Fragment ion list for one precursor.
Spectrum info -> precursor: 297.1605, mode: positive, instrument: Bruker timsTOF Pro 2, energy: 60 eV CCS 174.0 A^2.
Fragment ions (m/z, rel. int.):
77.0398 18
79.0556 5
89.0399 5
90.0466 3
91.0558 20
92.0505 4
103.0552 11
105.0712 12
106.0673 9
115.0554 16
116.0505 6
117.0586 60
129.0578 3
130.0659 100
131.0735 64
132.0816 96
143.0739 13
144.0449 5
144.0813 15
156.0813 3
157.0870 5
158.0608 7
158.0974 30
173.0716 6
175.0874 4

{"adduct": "[M+H]+", "formula": "C18H20N2O2", "smiles": "N1(CCOc2ccccc2)CCCc2c(C(N)=O)cccc21"}
